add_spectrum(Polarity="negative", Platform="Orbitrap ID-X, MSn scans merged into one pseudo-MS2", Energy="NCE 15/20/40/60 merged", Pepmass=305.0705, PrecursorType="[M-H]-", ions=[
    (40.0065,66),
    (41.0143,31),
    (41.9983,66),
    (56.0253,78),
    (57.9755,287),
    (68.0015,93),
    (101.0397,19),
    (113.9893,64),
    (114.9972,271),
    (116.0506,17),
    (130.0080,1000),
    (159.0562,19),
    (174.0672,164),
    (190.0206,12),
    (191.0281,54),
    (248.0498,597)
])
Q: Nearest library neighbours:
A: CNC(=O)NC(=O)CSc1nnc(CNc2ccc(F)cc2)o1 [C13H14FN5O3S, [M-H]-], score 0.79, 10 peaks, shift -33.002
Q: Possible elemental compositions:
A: C14H15N2O4P (+2.7 ppm), C13H14N4O3S (-2.9 ppm), C8H17F2N2O6P (-4.7 ppm); 31 CHNOPSFCl formulas within 5 ppm
Q: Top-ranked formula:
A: C13H14N4O3S
Q: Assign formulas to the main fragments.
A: 248.0498 C11H10N3O2S-; 130.0080 C3H4N3OS-; 57.9755 CNS-
Q: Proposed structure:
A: CNC(=O)NC(=O)CSc1nnc(Cc2ccccc2)o1
